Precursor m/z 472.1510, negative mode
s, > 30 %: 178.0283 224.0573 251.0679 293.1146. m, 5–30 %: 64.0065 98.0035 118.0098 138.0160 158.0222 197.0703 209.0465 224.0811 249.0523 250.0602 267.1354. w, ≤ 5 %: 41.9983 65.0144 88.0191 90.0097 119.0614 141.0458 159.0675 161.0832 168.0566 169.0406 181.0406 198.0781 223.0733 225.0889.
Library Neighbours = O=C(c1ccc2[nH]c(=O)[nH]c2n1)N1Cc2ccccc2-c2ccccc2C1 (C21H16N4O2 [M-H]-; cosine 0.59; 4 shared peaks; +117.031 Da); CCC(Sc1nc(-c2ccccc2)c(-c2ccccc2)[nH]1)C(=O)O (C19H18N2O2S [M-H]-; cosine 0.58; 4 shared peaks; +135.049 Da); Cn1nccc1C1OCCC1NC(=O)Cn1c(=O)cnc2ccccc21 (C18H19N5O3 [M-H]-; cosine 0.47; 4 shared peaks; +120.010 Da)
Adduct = [M-H]-
Neutral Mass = 473.1587
Formula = C22H19F4N7O
Precursor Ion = C22H18F4N7O-
Diagnostic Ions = 41.9983 = cyanate
Class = Azoles / Pyrazoles
Smiles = CC(C)n1nc(-c2ccc(NC(=O)Nc3cc(C(F)(F)F)ccc3F)cc2)c2c(N)ncnc21
Name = AD80
Instrument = Orbitrap ID-X, MSn scans merged into one pseudo-MS2
Collision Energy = stepped or merged NCE 15/20/40/60
